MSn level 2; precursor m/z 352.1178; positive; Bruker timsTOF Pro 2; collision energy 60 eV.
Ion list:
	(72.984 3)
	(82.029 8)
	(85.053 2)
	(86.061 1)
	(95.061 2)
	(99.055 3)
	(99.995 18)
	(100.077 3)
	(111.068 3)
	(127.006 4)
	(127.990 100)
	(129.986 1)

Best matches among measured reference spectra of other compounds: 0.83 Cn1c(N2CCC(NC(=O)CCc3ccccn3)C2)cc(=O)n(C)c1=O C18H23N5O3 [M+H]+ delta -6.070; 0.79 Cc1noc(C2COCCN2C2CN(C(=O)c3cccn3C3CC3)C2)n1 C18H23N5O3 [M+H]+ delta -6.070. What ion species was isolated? [M+H]+. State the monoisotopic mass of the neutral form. 351.1098. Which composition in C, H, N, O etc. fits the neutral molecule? C15H18ClN5O3. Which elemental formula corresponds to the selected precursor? C15H19ClN5O3+. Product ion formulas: 127.990 C5H3ClNO+, 99.995 C4H3ClN+, 82.029 C4H4NO+. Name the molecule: 4-[1-(4-chloro-1H-pyrrole-2-carbonyl)azetidin-3-yl]-3-(3-methyl-1,2,4-oxadiazol-5-yl)morpholine. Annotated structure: Cc1noc(C2COCCN2C2CN(C(=O)c3cc(Cl)c[nH]3)C2)n1.
